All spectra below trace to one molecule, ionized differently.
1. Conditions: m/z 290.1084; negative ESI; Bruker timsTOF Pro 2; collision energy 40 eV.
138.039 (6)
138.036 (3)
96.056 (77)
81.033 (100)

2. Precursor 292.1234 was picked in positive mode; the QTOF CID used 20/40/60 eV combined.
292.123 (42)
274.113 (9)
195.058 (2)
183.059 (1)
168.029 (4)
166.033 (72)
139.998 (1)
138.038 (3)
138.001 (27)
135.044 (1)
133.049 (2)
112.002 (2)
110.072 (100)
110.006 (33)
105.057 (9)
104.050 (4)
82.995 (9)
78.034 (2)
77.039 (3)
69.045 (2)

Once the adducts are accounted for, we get 291.1157 from 290.1084 as [M-H]-, 291.1161 from 292.1234 as [M+H]+.
FORMULA: C13H17N5OS
FRAGMENTS: from the [M-H]- precursor, 138.039 C7H8NS-, 96.056 C4H6N3-
SMILES: CCSc1ccc(C(=O)NCCc2nncn2C)cn1
